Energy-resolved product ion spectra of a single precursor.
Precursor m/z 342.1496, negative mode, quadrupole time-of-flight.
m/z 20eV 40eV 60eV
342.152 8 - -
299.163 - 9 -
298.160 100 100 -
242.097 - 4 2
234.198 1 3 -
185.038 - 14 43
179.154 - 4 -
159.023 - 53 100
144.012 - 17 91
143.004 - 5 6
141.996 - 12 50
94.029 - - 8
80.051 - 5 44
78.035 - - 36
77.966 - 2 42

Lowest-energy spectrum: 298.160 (C14H24N3O2S-) on top. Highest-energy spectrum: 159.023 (C5H7N2O2S-) on top.
adduct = [M-H]-
fragments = 298.160 C14H24N3O2S-, 185.038 C7H9N2O2S-, 159.023 C5H7N2O2S-, 144.012 C5H6NO2S-, 141.996 C5H4NO2S-, 80.051 C5H6N-, 78.035 C5H4N-, 77.966 NO2S-
formula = C15H25N3O4S
smiles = CCCCN1CCC(NS(=O)(=O)c2cc(C(=O)O)n(C)c2)CC1
